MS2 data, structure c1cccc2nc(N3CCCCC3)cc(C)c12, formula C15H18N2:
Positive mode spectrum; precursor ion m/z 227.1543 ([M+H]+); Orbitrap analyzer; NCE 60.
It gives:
41.039 5 C3H5+
69.070 6 C5H9+
115.054 22
140.050 6 C10H6N+
142.065 39 C10H8N+
143.073 5 C10H9N+
144.081 7 C10H10N+
158.084 15 C10H10N2+
159.092 35 C10H11N2+
171.092 73 C11H11N2+
183.092 17 C12H11N2+
185.108 6 C12H13N2+
197.108 100 C13H13N2+
225.139 80
227.155 94 C15H19N2+
